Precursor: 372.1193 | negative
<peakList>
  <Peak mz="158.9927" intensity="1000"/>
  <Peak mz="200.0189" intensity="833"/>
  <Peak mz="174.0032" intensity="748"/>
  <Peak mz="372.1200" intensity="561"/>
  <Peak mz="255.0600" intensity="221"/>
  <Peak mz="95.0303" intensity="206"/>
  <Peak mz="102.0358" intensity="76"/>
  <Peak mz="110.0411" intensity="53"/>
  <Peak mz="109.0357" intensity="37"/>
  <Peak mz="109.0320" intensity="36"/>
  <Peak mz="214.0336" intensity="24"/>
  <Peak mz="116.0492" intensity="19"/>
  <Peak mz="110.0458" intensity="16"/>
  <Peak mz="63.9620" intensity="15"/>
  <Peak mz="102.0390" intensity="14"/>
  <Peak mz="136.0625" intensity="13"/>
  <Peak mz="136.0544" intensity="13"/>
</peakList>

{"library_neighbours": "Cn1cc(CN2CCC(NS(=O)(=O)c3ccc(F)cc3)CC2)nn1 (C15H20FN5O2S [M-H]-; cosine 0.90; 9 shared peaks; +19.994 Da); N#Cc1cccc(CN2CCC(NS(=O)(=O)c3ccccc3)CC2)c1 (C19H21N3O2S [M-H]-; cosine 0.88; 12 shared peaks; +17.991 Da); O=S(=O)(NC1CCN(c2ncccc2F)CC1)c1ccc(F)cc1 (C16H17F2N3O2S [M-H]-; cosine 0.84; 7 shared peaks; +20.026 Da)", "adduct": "[M-H]-", "formula": "C19H20FN3O2S", "smiles": "N#Cc1ccccc1CN1CCC(NS(=O)(=O)c2ccc(F)cc2)CC1", "instrument": "Bruker timsTOF Pro 2", "collision_energy": "40 eV", "ccs": "193.7"}
